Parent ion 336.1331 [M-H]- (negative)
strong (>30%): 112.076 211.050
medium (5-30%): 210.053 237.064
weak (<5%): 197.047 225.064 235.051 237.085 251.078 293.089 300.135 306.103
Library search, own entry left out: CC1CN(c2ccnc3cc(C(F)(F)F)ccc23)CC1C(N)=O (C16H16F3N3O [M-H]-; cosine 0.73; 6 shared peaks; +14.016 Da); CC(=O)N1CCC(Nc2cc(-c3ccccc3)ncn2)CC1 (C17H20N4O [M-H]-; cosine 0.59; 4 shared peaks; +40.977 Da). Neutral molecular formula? C17H18F3N3O. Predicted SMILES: CNC(=O)C1(C)CCN(c2ccnc3cc(C(F)(F)F)ccc23)C1. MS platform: Bruker timsTOF Pro 2. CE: 40 eV. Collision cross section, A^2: 178.9.
